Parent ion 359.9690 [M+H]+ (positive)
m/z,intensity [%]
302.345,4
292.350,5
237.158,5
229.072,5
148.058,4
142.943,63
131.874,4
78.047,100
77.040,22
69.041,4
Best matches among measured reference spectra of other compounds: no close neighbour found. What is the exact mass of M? 358.9627. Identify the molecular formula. C13H11BrFNO3S. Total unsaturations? 8. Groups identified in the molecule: methoxy, aniline nitrogen, sulfonamide, benzene ring, aryl fluoride, aryl bromide. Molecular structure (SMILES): COc1cc(S(=O)(=O)Nc2ccc(F)cc2)ccc1Br. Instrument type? Bruker timsTOF Pro 2. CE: 60 eV. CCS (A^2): 164.6.
